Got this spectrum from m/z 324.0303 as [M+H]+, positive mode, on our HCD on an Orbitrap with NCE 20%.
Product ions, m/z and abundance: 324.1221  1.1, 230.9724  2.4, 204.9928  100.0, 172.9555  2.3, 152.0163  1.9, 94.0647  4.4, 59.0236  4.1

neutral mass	323.0228
precursor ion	C14H12Cl2N3O2+
fragments	204.9928 C7H7Cl2N2O+; 94.0647 C6H8N+; 59.0236 CH3N2O+
formula	C14H11Cl2N3O2
rdbe	10
groups	amide, urea, benzene ring, aryl chloride
smiles	O=C(NNC(=O)c1ccc(Cl)cc1Cl)Nc1ccccc1
